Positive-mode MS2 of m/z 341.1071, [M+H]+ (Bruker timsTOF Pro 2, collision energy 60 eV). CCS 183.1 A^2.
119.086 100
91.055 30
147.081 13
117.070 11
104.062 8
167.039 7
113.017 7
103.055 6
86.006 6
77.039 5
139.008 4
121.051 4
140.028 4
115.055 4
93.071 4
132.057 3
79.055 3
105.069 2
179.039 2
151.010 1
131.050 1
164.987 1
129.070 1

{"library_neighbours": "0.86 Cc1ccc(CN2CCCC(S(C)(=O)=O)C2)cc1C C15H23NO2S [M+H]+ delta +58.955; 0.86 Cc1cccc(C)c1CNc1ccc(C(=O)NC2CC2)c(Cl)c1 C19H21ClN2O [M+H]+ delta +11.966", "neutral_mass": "340.0994", "formula": "C17H16N4O2S", "diagnostic_ions": "91.055 = benzyl/tropylium, 77.039 = phenyl", "smiles": "Cc1cc2c(cc1C)C(C(=O)Nc1nc3n(c1C#N)CCS3)CO2"}
